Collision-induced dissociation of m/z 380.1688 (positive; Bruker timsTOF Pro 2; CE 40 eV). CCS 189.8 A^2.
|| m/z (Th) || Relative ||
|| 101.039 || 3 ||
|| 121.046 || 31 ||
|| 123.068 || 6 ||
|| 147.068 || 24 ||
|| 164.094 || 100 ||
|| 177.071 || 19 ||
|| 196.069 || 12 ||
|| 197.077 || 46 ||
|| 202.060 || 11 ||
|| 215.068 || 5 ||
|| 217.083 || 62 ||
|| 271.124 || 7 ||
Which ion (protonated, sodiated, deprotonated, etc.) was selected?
[M+H]+
Formula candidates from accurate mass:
C9H27Cl2N9O3 (+0.3 ppm), C21H19F2N5 (+1.8 ppm), C12H23ClFN9O2 (-8.4 ppm); 77 CHNOPSFCl formulas within 10 ppm
Candidate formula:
C21H19F2N5
Main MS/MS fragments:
217.083 C14H11F2+; 197.077 C14H10F+; 164.094 C7H10N5+
Predicted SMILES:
Cc1nc(NC(Cc2cccc(F)c2)c2cccc(F)c2)c2cnn(C)c2n1
What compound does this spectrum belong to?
N-[1,2-bis(3-fluorophenyl)ethyl]-1,6-dimethyl-1H-pyrazolo[3,4-d]pyrimidin-4-amine
